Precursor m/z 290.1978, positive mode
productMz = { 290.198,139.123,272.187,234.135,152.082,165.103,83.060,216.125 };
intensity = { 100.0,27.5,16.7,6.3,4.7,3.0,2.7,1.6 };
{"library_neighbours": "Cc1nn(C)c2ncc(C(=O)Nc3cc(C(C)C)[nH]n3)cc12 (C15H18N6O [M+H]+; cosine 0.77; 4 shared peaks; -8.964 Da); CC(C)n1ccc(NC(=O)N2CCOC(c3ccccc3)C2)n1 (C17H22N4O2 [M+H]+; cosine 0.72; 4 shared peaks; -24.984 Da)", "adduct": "[M+H]+", "formula": "C15H23N5O", "fragments": "272.187 C15H22N5+; 234.135 C11H16N5O+; 139.123 C8H15N2+", "rdbe": "7", "smiles": "CCc1[nH]nc(NC(=O)c2cc(C(C)(C)C)nn2C)c1C", "instrument": "Orbitrap ID-X", "collision_energy": "NCE 20"}
